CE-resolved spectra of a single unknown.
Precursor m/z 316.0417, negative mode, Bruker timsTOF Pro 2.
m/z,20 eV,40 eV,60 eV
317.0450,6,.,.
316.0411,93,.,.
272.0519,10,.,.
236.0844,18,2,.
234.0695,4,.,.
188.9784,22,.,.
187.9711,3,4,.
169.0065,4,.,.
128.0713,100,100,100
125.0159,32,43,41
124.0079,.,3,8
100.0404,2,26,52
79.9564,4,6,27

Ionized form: [M-H]-
Molecular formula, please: C13H16ClNO4S
Structure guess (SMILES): c1ccc(Cl)c(CS(=O)(=O)N(CC(=O)O)C2CCC2)c1
